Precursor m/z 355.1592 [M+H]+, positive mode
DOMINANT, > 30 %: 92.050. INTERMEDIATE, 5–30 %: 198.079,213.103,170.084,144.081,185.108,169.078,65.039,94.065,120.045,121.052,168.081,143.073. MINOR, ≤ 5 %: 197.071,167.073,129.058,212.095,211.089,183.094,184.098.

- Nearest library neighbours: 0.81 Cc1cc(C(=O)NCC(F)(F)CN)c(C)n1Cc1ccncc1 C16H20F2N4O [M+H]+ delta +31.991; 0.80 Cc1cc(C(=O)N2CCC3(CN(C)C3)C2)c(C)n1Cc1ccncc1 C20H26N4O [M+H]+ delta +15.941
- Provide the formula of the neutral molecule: C19H22N4OS
- Fragment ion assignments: 213.103 C13H13N2O+; 198.079 C12H10N2O+; 92.050 C6H6N+
- SMILES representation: Cc1nc(CNC(=O)c2cc(C)n(Cc3ccccn3)c2C)sc1C
- Which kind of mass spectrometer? Bruker timsTOF Pro 2
- Which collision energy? 60 eV
- Collision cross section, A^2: 190.8
